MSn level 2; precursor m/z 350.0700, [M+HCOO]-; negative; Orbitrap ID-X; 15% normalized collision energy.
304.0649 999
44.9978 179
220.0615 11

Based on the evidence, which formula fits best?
C15H15NO4S
For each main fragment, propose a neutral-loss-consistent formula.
304.0649 C15H14NO4S-; 44.9978 CHO2-
Canonical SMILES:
CC(O)(CNC(=O)c1cccs1)c1ccc2c(c1)OCO2
